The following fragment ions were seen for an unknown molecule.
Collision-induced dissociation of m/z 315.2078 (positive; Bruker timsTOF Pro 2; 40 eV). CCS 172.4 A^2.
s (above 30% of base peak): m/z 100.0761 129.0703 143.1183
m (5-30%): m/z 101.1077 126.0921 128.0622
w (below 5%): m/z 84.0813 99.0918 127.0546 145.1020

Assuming [M+H]+, what neutral mass results? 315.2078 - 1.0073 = 314.2005 Da.
Mass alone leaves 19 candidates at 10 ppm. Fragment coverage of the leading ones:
C16H27FN2O3 -0.2 ppm, 52%
C19H26N2O2 +3.5 ppm, 100%
C9H24F2N8O2 +4.8 ppm, 94%
C12H23FN8O +8.4 ppm, 57%
Selected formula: C19H26N2O2 (error +3.5 ppm, RDBE 8).
Explaining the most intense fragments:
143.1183 C7H15N2O+, loss of C12H12O
129.0703 C10H9+, loss of C9H18N2O2
128.0622 C10H8+, loss of C9H19N2O2
101.1077 C5H13N2+, loss of C14H14O2
100.0761 C5H10NO+, loss of C14H17NO
Likely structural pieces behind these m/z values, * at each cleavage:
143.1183 *N1CCCN(C(C)=O)CC1
129.0703 *C1CCc2ccccc2C1
101.1077 *N1CCCN(*)CC1
Best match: 1-(4-acetyl-1,4-diazepan-1-yl)-2-(1,2,3,4-tetrahydronaphthalen-2-yl)ethan-1-one (C19H26N2O2), SMILES CC(=O)N1CCCN(C(=O)CC2CCc3ccccc3C2)CC1
